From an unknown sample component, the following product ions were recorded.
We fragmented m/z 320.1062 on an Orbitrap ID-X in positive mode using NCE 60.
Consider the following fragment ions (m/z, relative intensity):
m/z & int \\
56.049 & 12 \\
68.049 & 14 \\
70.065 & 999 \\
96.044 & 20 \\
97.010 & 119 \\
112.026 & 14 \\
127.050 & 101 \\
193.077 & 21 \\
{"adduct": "[M+H]+", "neutral_mass": "319.0991", "formula": "C15H17N3O3S", "rdbe": "9", "groups": "amide; methoxy; pyrrolidine; thiophene", "smiles": "COc1nccnc1OC1CCN(C(=O)Cc2ccsc2)C1"}
